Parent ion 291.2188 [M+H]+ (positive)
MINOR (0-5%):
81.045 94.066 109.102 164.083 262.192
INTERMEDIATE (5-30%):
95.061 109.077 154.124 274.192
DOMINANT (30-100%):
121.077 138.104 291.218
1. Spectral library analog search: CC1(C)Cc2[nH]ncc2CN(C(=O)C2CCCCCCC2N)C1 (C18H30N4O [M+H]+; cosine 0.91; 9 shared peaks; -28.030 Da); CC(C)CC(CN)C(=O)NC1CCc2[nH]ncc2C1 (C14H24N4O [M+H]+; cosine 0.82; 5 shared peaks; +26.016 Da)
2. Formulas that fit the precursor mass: C14H31N2O2P (-2.7 ppm), C16H26N4O (+3.0 ppm), C16H34S2 (+4.6 ppm), C15H30O5 (+7.6 ppm); 8 CHNOPSFCl formulas within 10 ppm
3. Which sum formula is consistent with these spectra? C16H26N4O
4. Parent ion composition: C16H27N4O+
5. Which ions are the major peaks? 274.192 C16H24N3O+, 138.104 C7H12N3+, 121.077 C7H9N2+, 109.077 C6H9N2+, 95.061 C5H7N2+
6. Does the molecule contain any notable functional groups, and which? amide, primary amine, pyrazole
7. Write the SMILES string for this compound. NC1CCCCCCC1C(=O)N1CCCc2n[nH]cc2C1
8. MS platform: Bruker timsTOF Pro 2
9. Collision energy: 20/40/60 eV combined
